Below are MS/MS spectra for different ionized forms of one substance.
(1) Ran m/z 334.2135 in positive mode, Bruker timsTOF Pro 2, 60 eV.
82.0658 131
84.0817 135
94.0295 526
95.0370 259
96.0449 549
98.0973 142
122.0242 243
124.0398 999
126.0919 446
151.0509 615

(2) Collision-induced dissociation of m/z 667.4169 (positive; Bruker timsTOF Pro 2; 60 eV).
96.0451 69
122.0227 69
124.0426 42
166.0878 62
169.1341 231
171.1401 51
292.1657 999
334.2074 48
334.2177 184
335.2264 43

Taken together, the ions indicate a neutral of 333.2062 from 334.2135 as [M+H]+; 333.2048 from 667.4169 as [2M+H]+.
Formula: C18H27N3O3
Fragments: from the [2M+H]+ precursor, 292.1657 C15H22N3O3+, 169.1341 C9H17N2O+, 166.0878 C9H12NO2+, 122.0227 C6H4NO2+, 96.0451 C5H6NO+
Smiles: CC(C)Oc1cncc(C(=O)N2CCC(N3CCOCC3)C2C)c1
